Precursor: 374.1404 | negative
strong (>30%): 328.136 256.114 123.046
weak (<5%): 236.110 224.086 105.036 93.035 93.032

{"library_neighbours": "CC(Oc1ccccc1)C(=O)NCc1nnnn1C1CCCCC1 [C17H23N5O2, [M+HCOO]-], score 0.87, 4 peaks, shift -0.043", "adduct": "[M+HCOO]-", "formula": "C19H20FNO3", "fragments": "328.136 C19H19FNO3-; 256.114 C16H15FNO-; 123.046 C7H7O2-", "rdbe": "10", "smiles": "CC(Oc1cccc(CO)c1)C(=O)NC1(c2ccc(F)cc2)CC1", "instrument": "Bruker timsTOF Pro 2", "collision_energy": "20/40/60 eV combined", "ccs": "183.9"}
